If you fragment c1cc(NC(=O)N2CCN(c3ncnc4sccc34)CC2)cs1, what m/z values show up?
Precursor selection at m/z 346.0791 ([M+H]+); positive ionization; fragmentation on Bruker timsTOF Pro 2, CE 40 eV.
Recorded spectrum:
**30-100%** 178.044 [C8H8N3S+], 221.086 [C10H13N4S+]
**5-30%** 126.001 [C5H4NOS+], 137.017 [C6H5N2S+], 151.033 [C7H7N2S+], 152.029 [C6H6N3S+], 204.060 [C10H10N3S+], 205.056, 247.065 [C11H11N4OS+]
**0-5%** 135.001 [C6H3N2S+], 194.039 [C8H8N3OS+]
Ion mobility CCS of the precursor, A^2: 169.0
